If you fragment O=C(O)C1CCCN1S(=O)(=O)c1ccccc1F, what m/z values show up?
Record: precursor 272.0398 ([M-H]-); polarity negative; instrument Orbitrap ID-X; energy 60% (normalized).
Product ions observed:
strong (>30%): 95.030 [C6H4F-] 75.024 [C6H3-]
medium (5-30%): 93.034
weak (<5%): 139.020
